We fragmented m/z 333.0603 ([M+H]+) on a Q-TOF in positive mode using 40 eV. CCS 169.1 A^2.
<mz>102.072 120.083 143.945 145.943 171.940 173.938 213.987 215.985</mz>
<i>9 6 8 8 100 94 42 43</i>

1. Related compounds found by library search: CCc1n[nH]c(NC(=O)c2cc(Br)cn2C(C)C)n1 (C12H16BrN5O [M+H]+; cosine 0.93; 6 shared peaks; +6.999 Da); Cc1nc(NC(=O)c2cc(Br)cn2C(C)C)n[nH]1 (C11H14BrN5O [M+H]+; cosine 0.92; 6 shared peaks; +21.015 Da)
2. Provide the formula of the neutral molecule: C13H18BrFN2O2
3. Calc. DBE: 5
4. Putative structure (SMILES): CC(C)n1cc(Br)cc1C(=O)N1CC(F)CC1CO
